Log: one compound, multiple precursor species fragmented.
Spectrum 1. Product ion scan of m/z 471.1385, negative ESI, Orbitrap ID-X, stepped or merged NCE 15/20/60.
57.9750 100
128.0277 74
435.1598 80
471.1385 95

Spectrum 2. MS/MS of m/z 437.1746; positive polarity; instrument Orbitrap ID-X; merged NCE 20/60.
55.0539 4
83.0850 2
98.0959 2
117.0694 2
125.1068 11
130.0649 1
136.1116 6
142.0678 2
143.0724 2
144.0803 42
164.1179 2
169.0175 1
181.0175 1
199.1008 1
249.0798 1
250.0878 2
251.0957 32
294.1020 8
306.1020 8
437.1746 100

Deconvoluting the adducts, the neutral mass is 436.1691 from 471.1385 as [M+Cl]-, 436.1673 from 437.1746 as [M+H]+.
formula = C22H24N6O2S
fragments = from the [M+H]+ precursor, 306.1020 C13H16N5O2S+, 294.1020 C12H16N5O2S+, 251.0957 C11H15N4OS+, 144.0803 C10H10N+, 55.0539 C4H7+
smiles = CC1CCCN(c2nn3c(C(=O)NCCc4c[nH]c5ccccc45)cc(=O)nc3s2)C1
